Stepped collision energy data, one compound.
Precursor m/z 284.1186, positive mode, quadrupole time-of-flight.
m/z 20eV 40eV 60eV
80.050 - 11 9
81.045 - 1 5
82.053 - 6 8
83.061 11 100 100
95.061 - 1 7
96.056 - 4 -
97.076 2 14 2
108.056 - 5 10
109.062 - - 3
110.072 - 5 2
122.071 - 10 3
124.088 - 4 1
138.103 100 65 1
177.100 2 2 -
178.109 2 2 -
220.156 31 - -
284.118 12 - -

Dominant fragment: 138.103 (C7H12N3+) at low energy, 83.061 (C4H7N2+) at high energy.
- Precursor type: [M+H]+
- Peak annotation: 138.103 C7H12N3+, 83.061 C4H7N2+
- Best-fit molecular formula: C11H17N5O2S
- Identify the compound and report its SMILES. CC(C)c1nn(C)cc1NS(=O)(=O)c1cn(C)cn1
